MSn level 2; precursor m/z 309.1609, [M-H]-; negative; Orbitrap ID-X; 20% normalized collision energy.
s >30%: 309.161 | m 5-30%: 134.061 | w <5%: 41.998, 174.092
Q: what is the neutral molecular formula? C19H22N2O2. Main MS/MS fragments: 134.061 C8H8NO-. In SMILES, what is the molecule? Cc1ccccc1C(=O)NCC(C)NC(=O)c1ccccc1C.
